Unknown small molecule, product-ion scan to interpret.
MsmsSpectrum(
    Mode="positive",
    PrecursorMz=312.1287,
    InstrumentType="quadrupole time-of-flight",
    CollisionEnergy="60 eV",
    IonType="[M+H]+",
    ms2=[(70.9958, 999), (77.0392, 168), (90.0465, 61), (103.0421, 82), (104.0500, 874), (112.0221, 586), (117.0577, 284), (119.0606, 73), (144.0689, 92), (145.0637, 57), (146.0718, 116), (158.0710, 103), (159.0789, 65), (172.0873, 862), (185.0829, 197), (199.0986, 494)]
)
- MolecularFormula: C16H17N5S
- Groups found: tertiary amine; benzene ring; thiazole
- SMILES: Cc1nc(CN2CCn3c(nnc3-c3ccccc3)C2)cs1
